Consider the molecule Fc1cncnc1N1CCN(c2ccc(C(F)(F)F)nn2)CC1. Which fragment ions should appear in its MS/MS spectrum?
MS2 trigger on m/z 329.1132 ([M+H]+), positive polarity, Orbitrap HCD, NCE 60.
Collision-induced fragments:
strong (>30%): 216.0741 [C9H9F3N3+]
medium (5-30%): 113.0505 140.0615 [C6H7FN3+] 188.0427 [C7H5F3N3+] 190.0583 [C7H7F3N3+]
weak (<5%): 68.9943 [CF3+] 91.0538 132.0552 [C7H6N3+] 163.0473 164.0427 [C5H5F3N3+] 189.0630 [C8H8F3N2+] 192.0375 [C9H4F2N3+]
